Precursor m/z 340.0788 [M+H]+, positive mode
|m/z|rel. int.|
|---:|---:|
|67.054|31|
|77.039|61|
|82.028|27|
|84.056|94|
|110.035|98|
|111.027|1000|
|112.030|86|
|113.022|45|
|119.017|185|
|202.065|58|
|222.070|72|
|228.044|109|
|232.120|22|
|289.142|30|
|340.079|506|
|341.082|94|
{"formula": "C14H17N3O3S2", "smiles": "CC(C(=O)Nc1ccnn1C1CCS(=O)(=O)C1)c1cccs1", "instrument": "Bruker timsTOF Pro 2", "collision_energy": "20/40/60 eV combined", "ccs": "174.6"}
